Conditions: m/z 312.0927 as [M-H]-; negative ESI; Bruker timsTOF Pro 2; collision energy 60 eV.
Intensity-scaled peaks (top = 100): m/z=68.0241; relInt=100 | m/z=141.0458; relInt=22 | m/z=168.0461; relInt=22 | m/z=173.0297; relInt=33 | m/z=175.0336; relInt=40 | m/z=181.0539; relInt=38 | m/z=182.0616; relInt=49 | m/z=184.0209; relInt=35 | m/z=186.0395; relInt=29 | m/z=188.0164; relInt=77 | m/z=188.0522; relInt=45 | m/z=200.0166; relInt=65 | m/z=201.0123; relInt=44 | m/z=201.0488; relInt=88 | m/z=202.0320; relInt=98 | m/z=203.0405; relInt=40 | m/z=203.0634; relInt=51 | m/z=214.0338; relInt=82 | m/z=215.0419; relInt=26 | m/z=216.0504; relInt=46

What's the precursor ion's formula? C15H14N5OS-. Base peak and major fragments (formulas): 216.0504 C12H10NOS-, 214.0338 C12H8NOS-, 203.0634 C11H11N2S-, 202.0320 C11H8NOS-, 201.0488 C11H9N2S-, 200.0166 C11H6NOS-, 188.0164 C10H6NOS-, 68.0241 C2H2N3-. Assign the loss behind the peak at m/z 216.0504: C3H4N4. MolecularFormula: C15H15N5OS. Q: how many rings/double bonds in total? 11. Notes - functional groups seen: amide; benzene ring; thiazole. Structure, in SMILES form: c1cc2sc(NC(=O)Cn3cncn3)nc2c2c1CCCC2.
